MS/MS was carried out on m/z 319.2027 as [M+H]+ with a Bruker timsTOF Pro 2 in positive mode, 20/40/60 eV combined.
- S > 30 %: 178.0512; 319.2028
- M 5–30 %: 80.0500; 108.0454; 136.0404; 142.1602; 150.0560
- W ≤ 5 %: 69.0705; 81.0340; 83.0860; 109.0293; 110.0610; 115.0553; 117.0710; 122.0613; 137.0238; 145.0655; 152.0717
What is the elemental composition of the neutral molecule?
C18H26N2O3
SMILES:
CC(=O)Nc1ccc(O)c(C(=O)N2CCCC2CCC(C)C)c1
